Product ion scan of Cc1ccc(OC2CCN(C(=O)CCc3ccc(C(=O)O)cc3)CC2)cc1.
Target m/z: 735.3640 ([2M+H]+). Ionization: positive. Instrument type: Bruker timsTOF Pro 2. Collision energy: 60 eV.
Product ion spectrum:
mass	84.0815	149.0605	177.0545	192.1390	242.1201	260.1287	350.1754	368.1859
I(rel)	100	11	6	41	7	40	3	13
assignment	C5H10N+	C9H9O2+	C10H9O3+	C12H18NO+	-	C15H18NO3+	C22H24NO3+	C22H26NO4+
